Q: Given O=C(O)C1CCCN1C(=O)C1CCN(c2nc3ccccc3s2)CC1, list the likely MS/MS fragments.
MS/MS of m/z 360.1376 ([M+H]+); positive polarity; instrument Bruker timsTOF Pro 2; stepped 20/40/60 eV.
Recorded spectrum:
Big peaks, 30-100%: 163.0338; 217.0806; 360.1393
Mid-size peaks, 5-30%: 136.0225; 189.0496; 245.0756; 263.0861
Small peaks, 0-5%: 216.0730
